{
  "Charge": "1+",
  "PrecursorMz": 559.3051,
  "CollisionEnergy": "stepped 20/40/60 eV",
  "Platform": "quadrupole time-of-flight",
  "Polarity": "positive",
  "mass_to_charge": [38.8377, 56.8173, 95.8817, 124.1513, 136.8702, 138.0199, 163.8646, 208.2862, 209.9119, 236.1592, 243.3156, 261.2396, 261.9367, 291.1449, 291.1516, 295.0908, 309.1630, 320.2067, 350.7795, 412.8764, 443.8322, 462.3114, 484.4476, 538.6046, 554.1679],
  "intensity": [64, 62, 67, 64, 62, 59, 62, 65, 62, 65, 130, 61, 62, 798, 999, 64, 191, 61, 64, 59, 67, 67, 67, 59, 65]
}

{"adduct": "[2M+Na]+", "neutral_mass": "268.1576", "formula": "C17H20N2O", "smiles": "Cc1cccc(CNc2ccc(C(=O)N(C)C)cc2)c1"}
